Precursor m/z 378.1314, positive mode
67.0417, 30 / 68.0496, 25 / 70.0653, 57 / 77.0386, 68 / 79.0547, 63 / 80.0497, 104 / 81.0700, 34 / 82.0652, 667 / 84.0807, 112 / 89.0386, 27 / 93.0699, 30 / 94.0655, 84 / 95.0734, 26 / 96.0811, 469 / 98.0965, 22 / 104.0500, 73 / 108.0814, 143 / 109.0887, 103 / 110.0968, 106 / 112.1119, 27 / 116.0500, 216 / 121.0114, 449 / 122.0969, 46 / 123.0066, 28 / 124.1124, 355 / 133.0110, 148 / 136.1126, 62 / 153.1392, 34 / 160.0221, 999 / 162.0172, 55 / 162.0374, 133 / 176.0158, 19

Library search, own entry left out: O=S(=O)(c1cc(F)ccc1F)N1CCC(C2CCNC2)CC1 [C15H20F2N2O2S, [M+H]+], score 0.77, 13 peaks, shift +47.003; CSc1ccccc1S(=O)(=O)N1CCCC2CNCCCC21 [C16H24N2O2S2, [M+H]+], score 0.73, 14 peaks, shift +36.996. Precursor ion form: [M+H]+. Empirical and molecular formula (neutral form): C18H23N3O2S2. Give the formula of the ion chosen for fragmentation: C18H24N3O2S2+. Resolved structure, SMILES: O=S(=O)(c1csc(-c2ccccc2)n1)N1CCC(C2CCNC2)CC1. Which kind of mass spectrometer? Bruker timsTOF Pro 2. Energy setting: 60 eV. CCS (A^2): 189.6.
